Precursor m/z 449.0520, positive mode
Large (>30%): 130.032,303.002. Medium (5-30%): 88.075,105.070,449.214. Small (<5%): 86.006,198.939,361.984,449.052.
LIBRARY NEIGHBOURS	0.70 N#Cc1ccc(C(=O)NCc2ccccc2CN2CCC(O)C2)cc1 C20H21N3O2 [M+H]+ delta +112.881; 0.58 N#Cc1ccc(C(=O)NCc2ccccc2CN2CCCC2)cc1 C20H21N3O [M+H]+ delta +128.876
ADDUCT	[M+H]+
FORMULA	C20H21BrN2O3S
SMILES	O=C(NC(=S)N1CCOCC1)c1ccc(OCCc2ccccc2)c(Br)c1
NAME	3-bromo-N-(4-morpholinylcarbothioyl)-4-(2-phenylethoxy)benzamide
INSTRUMENT	Orbitrap ID-X
COLLISION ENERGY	20% (normalized)
